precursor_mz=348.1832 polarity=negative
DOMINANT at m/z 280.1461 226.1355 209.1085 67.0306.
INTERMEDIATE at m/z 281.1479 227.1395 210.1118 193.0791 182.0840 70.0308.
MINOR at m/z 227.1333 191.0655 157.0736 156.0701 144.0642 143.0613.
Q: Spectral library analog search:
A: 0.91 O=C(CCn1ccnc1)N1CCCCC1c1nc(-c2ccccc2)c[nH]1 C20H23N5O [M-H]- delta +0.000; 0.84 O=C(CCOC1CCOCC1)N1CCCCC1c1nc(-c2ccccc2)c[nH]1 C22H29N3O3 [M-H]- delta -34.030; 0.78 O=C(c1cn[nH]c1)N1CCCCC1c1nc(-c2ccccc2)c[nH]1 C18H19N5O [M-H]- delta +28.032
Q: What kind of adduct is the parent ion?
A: [M-H]-
Q: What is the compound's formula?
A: C20H23N5O
Q: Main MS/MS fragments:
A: 280.1461 C17H18N3O-; 226.1355 C14H16N3-; 209.1085 C14H13N2-; 193.0791 C13H9N2-; 182.0840 C12H10N2-; 143.0613 C9H7N2-; 70.0308 C3H4NO-; 67.0306 C3H3N2-
Q: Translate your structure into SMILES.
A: O=C(CCn1cccn1)N1CCCCC1c1nc(-c2ccccc2)c[nH]1
Q: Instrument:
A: Bruker timsTOF Pro 2
Q: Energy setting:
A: 40 eV
Q: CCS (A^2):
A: 188.4
